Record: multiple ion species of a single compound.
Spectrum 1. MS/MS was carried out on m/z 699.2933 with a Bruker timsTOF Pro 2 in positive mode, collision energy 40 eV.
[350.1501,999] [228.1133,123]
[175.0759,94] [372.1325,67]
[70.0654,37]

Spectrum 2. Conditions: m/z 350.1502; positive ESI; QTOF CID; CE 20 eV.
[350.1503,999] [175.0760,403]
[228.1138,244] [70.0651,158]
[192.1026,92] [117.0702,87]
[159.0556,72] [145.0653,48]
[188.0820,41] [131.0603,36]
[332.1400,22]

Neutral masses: 349.1430 from 699.2933 as [2M+H]+; 349.1429 from 350.1502 as [M+H]+.
formula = C20H19N3O3
fragments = from the [2M+H]+ precursor, 350.1501 C20H20N3O3+, 228.1133 C13H14N3O+, 175.0759 C11H11O2+, 70.0654 C4H8N+
smiles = c1cccc2[nH]nc(CC(=O)N3CCCC3c3ccc4c(c3)OCO4)c12
